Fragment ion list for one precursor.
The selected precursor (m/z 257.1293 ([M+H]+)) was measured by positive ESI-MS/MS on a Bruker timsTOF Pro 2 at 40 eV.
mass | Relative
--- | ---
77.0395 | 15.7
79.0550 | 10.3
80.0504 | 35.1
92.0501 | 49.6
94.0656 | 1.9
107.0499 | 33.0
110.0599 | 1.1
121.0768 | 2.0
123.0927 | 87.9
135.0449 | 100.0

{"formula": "C15H16N2O2", "smiles": "Cc1ccc(O)c(C(=O)N(C)Cc2ccccn2)c1"}
